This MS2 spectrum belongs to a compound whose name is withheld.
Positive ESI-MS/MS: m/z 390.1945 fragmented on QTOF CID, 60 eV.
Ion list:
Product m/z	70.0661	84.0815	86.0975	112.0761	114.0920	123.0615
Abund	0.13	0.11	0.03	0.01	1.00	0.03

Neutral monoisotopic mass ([M+H]+): 390.1945 - 1.0073 = 389.1872 Da
Taking C19H24FN5O3 from the 79 candidates at 10 ppm (+2.3 ppm error, RDBE 10).
Peak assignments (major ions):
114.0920 C6H12NO+, loss of C13H13FN4O2
86.0975 C5H12N+, loss of C14H13FN4O3
84.0815 C5H10N+, loss of C14H15FN4O3
70.0661 C4H8N+, loss of C15H17FN4O3
Pretty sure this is O=C(Nc1ccn(CCN2CCOCC2)n1)N1CCOc2cc(F)ccc2C1 - formula checks out as C19H24FN5O3.
